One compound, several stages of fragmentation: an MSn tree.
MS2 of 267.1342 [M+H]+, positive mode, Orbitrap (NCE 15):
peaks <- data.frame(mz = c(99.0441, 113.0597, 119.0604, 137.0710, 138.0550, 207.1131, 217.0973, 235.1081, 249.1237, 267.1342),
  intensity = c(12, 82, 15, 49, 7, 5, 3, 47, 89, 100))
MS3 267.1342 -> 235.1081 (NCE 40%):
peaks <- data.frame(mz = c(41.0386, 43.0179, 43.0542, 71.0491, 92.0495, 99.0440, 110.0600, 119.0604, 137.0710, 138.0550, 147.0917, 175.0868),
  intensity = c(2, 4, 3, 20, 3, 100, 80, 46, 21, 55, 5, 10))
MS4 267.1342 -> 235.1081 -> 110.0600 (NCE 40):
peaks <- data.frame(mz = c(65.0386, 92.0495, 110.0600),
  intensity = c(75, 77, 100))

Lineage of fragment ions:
C13H19N2O4+ -(CH4O)-> C12H15N2O3+ -(C6H7NO2)-> C6H8NO+
1. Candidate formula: C13H18N2O4
2. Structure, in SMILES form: COCC(C)(CC(=O)O)NC(=O)c1cccc(C)n1
